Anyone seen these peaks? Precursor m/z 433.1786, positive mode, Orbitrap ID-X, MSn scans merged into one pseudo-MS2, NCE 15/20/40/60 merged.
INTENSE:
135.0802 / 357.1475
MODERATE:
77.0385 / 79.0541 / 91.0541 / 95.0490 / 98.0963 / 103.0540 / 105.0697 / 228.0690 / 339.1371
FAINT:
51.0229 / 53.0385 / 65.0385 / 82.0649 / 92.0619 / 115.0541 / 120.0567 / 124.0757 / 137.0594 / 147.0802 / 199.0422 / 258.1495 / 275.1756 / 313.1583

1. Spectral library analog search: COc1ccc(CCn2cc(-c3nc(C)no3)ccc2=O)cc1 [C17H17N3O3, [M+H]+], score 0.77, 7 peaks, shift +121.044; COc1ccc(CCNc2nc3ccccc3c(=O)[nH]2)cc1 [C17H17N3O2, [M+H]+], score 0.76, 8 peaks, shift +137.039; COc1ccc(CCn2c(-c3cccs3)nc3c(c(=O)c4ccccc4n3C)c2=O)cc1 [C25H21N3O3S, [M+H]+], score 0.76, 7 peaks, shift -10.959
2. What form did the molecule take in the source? [M+H]+
3. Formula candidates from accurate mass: C22H28N2O5S (-1.3 ppm), C11H30ClN10O2PS (+3.0 ppm), C19H29FN2O6S (-4.0 ppm), C18H35F2O3PS2 (-4.6 ppm), C17H32Cl2F2N4S (+4.7 ppm); 91 CHNOPSFCl formulas within 5 ppm
4. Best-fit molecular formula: C22H28N2O5S
5. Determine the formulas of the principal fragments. 357.1475 C16H25N2O5S+; 339.1371 C16H23N2O4S+; 135.0802 C9H11O+; 105.0697 C8H9+; 91.0541 C7H7+
6. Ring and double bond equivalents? 10
7. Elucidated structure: COc1ccc(CCS(=O)(=O)NCC2CCN(C(=O)Oc3ccccc3)CC2)cc1
